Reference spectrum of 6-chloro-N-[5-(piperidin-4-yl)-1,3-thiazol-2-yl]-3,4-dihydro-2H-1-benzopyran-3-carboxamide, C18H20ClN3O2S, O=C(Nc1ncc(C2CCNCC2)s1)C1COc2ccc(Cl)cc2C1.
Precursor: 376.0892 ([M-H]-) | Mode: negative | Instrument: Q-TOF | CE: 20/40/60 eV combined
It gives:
abundant, 30-100%: 153.0119; 181.0067; 376.0896. less abundant, 5-30%: 97.9946; 182.0763. low abundance, 0-5%: 145.0296; 167.0273; 193.0065.
CCS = 198.7
